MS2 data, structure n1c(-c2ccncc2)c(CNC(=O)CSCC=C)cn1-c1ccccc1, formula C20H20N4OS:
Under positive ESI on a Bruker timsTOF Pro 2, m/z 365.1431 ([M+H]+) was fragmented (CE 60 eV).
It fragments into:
234.1033:999 249.1146:662 233.0958:645 232.0879:473 157.0648:439 131.0614:418 117.0582:381 206.0858:374 104.0506:328 205.0815:291 204.0816:265 207.0904:261 222.1039:258 142.0539:238 156.0567:233 105.0477:230
